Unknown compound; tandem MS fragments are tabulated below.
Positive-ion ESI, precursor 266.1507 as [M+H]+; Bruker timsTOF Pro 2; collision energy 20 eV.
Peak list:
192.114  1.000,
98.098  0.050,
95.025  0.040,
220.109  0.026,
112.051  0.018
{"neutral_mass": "265.1426", "formula": "C13H19N3O3", "smiles": "CCOC(=O)C1(NC(=O)c2cc[nH]n2)CCCCC1"}
